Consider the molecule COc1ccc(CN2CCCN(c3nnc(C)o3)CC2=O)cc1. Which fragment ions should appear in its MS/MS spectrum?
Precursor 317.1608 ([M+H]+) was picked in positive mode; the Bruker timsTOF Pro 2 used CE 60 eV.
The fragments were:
over 30% at m/z 121.066 [C8H9O+].
5 to 30% at m/z 77.039 [C6H5+], 78.047 [C6H6+], 91.055 [C7H7+].
up to 5% at m/z 106.042.
